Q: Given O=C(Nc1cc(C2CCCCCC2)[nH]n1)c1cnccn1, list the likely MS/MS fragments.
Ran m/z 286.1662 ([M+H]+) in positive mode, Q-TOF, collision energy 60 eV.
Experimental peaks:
HIGH, over 30% at m/z 79.0292.
MID, 5 to 30% at m/z 172.0635 190.1340 268.1568.
LOW, up to 5% at m/z 77.0388 81.0449 106.0407.
CCS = 172.9
